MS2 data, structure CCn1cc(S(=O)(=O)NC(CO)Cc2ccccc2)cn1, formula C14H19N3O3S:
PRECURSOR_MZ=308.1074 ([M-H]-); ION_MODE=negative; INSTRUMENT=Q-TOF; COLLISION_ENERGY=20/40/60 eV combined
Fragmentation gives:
<peaks>
    308.1080: 51 (C14H18N3O3S-)
    216.0453: 10 (C7H10N3O3S-)
    212.0378: 3 (C9H10NO3S-)
    174.0344: 100 (C5H8N3O2S-)
    159.0234: 51 (C5H7N2O2S-)
    95.0621: 62 (C5H7N2-)
    77.9661: 28 (NO2S-)
    67.0309: 2 (C3H3N2-)
</peaks>
